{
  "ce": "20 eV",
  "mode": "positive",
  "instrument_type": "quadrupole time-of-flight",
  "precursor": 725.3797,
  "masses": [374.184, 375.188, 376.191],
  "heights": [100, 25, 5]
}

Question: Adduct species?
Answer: [2M+Na]+
Question: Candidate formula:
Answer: C21H25N3O2
Question: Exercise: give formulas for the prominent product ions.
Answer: 374.184 C21H25N3NaO2+
